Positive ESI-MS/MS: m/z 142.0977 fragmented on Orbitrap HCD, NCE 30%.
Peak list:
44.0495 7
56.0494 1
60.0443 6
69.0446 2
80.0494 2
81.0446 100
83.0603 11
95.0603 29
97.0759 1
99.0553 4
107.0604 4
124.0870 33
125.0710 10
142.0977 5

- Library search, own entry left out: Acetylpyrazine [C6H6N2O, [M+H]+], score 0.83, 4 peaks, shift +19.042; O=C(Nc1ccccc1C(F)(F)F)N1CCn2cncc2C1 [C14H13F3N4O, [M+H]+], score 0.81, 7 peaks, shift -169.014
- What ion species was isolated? [M+H]+
- What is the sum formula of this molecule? C6H11N3O
- Report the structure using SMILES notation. C(N)(CO)Cc1cnc[nH]1
- Name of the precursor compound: L-histidinol
- From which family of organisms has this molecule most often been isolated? Enterobacteriaceae
